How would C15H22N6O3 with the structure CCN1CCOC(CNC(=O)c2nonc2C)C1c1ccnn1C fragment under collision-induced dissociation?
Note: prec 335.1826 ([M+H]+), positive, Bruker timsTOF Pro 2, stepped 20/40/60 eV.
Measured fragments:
72.081 43 | 83.061 22 | 100.076 35 | 125.072 44 | 126.092 100 | 180.077 22 | 207.088 48 | 208.145 23 | 239.114 26 | 264.110 83 | 278.161 20 | 335.183 75
CCS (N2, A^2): 179.2
